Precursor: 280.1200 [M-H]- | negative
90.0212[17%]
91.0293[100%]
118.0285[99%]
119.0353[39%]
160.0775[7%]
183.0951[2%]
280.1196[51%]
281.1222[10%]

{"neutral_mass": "281.1277", "formula": "C15H15N5O", "precursor_ion": "C15H14N5O-", "fragments": "160.0775 C10H10NO-", "smiles": "Cc1cc(C)c(NC(=O)c2cnc3[nH]nnc3c2)c(C)c1", "instrument": "Bruker timsTOF Pro 2", "collision_energy": "40 eV", "ccs": "184.1"}
